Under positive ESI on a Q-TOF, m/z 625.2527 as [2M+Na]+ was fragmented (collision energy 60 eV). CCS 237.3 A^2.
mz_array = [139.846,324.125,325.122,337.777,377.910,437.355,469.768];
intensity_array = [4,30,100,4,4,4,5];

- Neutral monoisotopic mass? 301.1314
- MolecularFormula: C17H19NO4
